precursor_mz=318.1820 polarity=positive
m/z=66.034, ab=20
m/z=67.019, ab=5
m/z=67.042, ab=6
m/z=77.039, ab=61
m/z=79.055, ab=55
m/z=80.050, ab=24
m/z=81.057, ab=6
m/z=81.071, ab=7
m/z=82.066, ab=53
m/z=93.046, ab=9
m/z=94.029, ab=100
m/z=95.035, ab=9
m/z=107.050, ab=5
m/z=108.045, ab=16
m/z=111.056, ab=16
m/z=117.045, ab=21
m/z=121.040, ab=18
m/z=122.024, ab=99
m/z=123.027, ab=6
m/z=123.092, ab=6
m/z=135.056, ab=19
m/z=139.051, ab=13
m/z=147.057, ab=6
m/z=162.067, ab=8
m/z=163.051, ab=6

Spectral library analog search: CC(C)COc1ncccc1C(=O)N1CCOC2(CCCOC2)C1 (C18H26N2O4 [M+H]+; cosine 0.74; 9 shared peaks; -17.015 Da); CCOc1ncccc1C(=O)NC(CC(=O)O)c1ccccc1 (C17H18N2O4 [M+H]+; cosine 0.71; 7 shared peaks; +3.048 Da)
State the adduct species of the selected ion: [M+H]+
What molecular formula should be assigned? C17H23N3O3
Proposed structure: CCC(C)Oc1cc(C(=O)N2C3CCC2CC(=O)NC3)ccn1
Which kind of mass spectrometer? Bruker timsTOF Pro 2
Which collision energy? 60 eV
CCS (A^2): 175.8
